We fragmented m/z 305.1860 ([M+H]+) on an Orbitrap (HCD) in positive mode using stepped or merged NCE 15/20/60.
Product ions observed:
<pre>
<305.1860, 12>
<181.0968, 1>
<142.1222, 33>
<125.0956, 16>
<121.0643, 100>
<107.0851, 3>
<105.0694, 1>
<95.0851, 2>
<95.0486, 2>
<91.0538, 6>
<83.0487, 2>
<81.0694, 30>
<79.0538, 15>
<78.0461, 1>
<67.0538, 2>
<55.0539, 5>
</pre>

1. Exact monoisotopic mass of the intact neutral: 304.1787
2. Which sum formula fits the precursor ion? C17H25N2O3+
3. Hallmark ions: 121.0643 = methoxybenzyl, 91.0538 = benzyl/tropylium
4. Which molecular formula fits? C17H24N2O3
5. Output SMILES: COc1ccc(CNC(=O)NC2CCC23CCOCC3)cc1
